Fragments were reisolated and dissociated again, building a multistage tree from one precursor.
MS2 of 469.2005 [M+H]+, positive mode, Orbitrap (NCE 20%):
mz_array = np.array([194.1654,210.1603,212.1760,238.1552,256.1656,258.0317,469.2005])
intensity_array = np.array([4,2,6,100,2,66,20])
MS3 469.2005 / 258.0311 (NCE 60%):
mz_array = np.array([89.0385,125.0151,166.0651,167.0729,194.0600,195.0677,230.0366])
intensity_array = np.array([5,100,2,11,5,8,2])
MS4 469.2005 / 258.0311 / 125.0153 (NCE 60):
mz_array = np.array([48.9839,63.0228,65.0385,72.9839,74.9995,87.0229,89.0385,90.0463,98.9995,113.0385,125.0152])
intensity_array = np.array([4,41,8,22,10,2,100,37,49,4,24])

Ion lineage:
C25H30ClN4O3+, minus C11H21N3O gives C14H9ClNO2+, minus C7H3NO2 gives C7H6Cl+
What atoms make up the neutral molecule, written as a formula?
C25H29ClN4O3
Best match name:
1-(1-{4-[(4-CHLOROPHENYL)METHYL]-4H-FURO[3,2-B]PYRROLE-5-CARBONYL}PIPERIDINE-4-CARBONYL)-4-METHYLPIPERAZINE
Can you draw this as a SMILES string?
c1cc(Cn2c(C(=O)N3CCC(C(=O)N4CCN(C)CC4)CC3)cc3occc32)ccc1Cl
